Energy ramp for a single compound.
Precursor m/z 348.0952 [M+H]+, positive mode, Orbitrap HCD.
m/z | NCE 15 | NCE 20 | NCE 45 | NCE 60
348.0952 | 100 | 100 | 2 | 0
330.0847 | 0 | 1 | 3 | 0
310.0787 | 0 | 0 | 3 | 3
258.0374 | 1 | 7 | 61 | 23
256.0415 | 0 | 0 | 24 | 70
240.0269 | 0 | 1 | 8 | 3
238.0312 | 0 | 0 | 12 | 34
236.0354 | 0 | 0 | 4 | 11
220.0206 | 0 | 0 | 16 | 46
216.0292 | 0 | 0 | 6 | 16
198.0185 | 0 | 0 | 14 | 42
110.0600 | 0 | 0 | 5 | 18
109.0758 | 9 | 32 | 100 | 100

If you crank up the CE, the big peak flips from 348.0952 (C17H13F3N3O2+) to 109.0758 (C6H9N2+).
So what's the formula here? C17H12F3N3O2. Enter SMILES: Cc1ccnc(NC(=O)c2c[nH]c3c(C(F)(F)F)cccc3c2=O)c1.
